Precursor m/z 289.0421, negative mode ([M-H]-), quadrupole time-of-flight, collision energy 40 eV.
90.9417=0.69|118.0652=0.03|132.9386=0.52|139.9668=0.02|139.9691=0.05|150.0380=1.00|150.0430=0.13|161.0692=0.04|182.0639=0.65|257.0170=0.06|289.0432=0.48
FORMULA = C11H15ClN2O3S
NEUTRAL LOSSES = CH4O (methanol) to 257.0170
RDBE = 5
SMILES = COC1(CNC(=O)c2snc(O)c2Cl)CCCC1
